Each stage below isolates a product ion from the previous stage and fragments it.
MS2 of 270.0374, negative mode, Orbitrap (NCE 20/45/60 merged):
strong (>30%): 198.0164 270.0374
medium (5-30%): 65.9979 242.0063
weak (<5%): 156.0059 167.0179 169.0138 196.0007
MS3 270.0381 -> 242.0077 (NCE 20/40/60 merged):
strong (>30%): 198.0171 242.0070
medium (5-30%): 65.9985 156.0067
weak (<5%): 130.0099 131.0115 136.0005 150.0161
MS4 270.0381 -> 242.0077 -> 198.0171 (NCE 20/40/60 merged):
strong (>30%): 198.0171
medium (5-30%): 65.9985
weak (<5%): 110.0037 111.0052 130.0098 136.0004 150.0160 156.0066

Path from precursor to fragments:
C12H7F3NO3- -(C2H4)-> C10H3F3NO3- -(CO2)-> C9H3F3NO-
Q: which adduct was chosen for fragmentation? [M-H]-
Neutral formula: C12H8F3NO3
Deduced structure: CCOC(=O)c1c[nH]c2c(F)c(F)c(F)cc2c1=O
What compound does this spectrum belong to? ethyl 6,7,8-trifluoro-4-hydroxyquinoline-3-carboxylate
